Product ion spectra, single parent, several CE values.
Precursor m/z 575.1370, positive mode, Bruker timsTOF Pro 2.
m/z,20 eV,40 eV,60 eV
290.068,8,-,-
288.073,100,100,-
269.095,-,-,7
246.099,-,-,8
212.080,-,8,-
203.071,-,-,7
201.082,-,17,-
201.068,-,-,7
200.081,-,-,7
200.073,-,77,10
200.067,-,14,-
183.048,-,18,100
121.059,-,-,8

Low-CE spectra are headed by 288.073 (C12H18NO3S2+); high-CE spectra are headed by 183.048 (C9H11O2S+).
adduct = [2M+H]+
fragments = 288.073 C12H18NO3S2+; 200.073 C9H14NO2S+; 183.048 C9H11O2S+
formula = C12H17NO3S2
smiles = CSCC(=O)NCCc1ccc(S(C)(=O)=O)cc1
